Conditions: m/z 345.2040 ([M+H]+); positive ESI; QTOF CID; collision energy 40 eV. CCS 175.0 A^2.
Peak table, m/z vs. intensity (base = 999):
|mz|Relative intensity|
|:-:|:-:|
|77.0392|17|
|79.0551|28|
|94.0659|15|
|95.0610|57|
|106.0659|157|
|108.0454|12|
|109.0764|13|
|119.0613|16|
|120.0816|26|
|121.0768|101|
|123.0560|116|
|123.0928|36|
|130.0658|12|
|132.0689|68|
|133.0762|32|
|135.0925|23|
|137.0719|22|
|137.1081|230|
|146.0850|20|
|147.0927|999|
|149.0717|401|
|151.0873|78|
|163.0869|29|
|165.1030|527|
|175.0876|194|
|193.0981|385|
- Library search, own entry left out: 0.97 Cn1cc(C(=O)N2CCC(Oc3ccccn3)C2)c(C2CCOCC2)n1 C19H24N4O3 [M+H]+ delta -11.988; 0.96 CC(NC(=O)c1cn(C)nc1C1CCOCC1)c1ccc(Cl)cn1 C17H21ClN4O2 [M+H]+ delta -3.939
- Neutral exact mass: 344.1961
- Which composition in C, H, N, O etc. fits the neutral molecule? C17H24N6O2
- Label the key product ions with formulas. 165.1030 C9H13N2O+; 149.0717 C8H9N2O+; 147.0927 C9H11N2+
- Groups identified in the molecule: amide; piperidine; pyrazole
- Top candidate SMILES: Cn1cc(C(=O)N2CCCC(n3ccnn3)C2)c(C2CCOCC2)n1
- Identified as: 1-[1-methyl-3-(oxan-4-yl)-1H-pyrazole-4-carbonyl]-3-(1H-1,2,3-triazol-1-yl)piperidine
